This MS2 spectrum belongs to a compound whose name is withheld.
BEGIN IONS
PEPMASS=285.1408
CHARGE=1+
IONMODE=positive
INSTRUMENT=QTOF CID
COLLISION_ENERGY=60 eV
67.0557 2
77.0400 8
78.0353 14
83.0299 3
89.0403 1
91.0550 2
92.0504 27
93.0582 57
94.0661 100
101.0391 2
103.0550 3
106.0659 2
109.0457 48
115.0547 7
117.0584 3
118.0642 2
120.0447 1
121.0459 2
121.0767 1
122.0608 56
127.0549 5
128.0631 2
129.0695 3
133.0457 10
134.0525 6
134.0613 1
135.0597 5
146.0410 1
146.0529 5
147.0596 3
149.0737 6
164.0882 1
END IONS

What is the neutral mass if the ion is [M+H]+? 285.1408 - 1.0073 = 284.1335 Da.
For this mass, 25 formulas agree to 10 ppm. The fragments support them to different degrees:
C14H18F2N2O2 -0.4 ppm, 96%
C17H17FN2O +3.6 ppm, 96%
C14H21FN2OS -8.2 ppm, 98%
C10H14F2N8 +9.1 ppm, 98%
In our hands C17H17FN2O and C10H14F2N8 covered the product ions equally; we went with C17H17FN2O (+3.6 ppm, RDBE 10).
Breaking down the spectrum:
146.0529 C10H7F+, loss of C7H11N2O
135.0597 C9H8F+, loss of C8H10N2O
134.0525 C9H7F+, loss of C8H11N2O
133.0457 C9H6F+, loss of C8H12N2O
122.0608 C7H8NO+, loss of C10H10FN
115.0547 C9H7+, loss of C8H11FN2O
109.0457 C7H6F+, loss of C10H12N2O; fluorobenzyl
These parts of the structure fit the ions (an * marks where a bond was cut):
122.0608 *C(=O)c1ccc(C)nc1
109.0457 *C(*)c1ccc(F)cc1
Verdict: 5-[3-(4-fluorophenyl)pyrrolidine-1-carbonyl]-2-methylpyridine, formula C17H17FN2O, SMILES Cc1ccc(C(=O)N2CCC(c3ccc(F)cc3)C2)cn1.
